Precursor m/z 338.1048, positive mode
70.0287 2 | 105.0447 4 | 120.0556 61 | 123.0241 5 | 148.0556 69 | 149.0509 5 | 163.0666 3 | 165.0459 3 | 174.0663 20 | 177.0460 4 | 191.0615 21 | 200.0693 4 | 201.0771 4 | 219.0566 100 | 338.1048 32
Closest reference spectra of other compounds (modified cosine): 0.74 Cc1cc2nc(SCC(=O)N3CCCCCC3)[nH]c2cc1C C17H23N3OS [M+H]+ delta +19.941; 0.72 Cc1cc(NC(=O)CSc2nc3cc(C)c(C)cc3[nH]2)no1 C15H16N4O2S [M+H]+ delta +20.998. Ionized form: [M+H]+. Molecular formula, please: C17H12FN5O2. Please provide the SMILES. Fc1ccccc1-c1nnc(CCc2nc(-c3ccccn3)no2)o1. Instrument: Orbitrap ID-X. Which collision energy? NCE 30.
